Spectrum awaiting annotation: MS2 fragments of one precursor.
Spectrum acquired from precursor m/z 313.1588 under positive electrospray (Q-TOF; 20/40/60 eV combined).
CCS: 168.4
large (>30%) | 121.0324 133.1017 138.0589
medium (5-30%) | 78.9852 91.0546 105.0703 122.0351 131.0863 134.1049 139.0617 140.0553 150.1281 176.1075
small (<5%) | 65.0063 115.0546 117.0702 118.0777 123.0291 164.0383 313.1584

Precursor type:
[M+H]+
Formula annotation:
C15H24N2O3S
Deduced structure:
Cc1cc(C)cc(CCNC(=O)NCCCS(C)(=O)=O)c1
